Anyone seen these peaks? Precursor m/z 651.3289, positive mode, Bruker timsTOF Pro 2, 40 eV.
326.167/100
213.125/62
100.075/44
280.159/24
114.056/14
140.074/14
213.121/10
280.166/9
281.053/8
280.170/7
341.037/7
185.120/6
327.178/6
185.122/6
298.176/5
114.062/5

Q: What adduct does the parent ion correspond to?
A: [2M+H]+
Q: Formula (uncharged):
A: C13H22F3N3O3
Q: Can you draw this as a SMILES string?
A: CCN(CCN(C)CC(F)(F)F)C(=O)C1CCC(C(=O)O)N1
